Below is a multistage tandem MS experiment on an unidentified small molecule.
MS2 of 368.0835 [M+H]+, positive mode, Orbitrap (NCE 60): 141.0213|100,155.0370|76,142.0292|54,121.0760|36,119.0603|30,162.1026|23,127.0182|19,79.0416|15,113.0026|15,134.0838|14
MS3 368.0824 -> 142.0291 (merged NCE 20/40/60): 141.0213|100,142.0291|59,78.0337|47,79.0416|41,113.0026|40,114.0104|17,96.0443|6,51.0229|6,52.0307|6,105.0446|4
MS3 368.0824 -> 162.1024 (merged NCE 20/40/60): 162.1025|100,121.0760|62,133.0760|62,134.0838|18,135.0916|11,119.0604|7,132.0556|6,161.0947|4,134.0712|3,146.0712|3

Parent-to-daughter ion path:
C16H19ClN3O3S+ -(C7H7ClO3S)-> C9H12N3+
Question: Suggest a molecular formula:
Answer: C16H18ClN3O3S
Question: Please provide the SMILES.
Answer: c1(N2CCN(S(=O)(=O)c3ccc(OC)cc3)CC2)ccncc1Cl
